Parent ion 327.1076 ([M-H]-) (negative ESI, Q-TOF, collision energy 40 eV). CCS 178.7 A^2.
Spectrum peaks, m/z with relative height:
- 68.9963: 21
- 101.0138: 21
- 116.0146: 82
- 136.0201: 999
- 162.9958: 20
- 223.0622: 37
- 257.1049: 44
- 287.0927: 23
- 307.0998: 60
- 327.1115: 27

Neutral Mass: 328.1147
Precursor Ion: C14H14F3N4O2-
Fragments: 307.0998 C14H13F2N4O2-; 257.1049 C13H13N4O2-; 223.0622 C12H7N4O-; 136.0201 C7H3FNO-; 116.0146 C7H2NO-
Neutral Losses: FH (hydrogen fluoride) to 307.0998
Formula: C14H15F3N4O2
Rdbe: 8
Groups: amide, pyridine, pyrazole, trifluoromethyl
Smiles: c1(NC(=O)c2cccc(OCC(F)(F)F)n2)c(C)c(C)nn1C
Name: 6-(2,2,2-trifluoroethoxy)-N-(1,3,4-trimethyl-1H-pyrazol-5-yl)pyridine-2-carboxamide
